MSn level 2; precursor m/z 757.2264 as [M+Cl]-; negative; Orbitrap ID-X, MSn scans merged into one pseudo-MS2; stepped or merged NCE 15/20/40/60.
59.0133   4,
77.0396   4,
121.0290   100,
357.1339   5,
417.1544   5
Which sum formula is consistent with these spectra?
C38H42O14
Likely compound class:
Organic acids and derivatives > Carboxylic acids and derivatives
Metabolite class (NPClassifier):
Terpenoids / Diterpenoids
What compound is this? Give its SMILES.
C=C1C(OC(=O)c2ccccc2)C(O)C(=O)C(C)(C)C2OC2C(C)C(=O)C2(OC(C)=O)C(C1OC(=O)c1ccccc1)C(OC(C)=O)C(C)(O)C2O
Annotated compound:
Kansuinine B
